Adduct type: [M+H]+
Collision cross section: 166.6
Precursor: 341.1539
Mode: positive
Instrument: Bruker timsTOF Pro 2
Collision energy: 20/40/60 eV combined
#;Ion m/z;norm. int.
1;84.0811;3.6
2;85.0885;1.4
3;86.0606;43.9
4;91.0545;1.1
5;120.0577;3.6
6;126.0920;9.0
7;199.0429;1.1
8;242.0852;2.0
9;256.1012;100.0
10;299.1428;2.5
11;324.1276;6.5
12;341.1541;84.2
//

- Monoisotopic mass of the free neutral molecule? 340.1457
- State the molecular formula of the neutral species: C16H24N2O4S
- Can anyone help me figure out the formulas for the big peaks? 324.1276 C16H22NO4S+; 256.1012 C12H18NO3S+; 126.0920 C7H12NO+; 86.0606 C4H8NO+; 84.0811 C5H10N+
- What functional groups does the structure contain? lactam; sulfone; tertiary amine; benzene ring
- Molecular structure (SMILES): O=S(C)(=O)c1cccc(OCCN2CCNC(=O)CC2(C)C)c1
- Compound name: 1-[2-(3-methanesulfonylphenoxy)ethyl]-7,7-dimethyl-1,4-diazepan-5-one
